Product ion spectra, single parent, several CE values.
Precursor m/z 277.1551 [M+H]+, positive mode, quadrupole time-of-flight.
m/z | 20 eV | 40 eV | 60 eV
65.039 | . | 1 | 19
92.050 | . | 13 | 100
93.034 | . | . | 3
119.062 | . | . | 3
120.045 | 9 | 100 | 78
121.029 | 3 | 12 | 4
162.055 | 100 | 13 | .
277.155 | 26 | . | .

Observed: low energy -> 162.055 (C9H8NO2+) base peak; high energy -> 92.050 (C6H6N+) base peak.
Question: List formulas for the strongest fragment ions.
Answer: 162.055 C9H8NO2+, 120.045 C7H6NO+, 92.050 C6H6N+, 65.039 C5H5+
Question: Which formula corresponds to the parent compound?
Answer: C15H20N2O3
Question: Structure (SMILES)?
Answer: CC(=O)Nc1ccc(C(=O)N2C(C)COCC2C)cc1
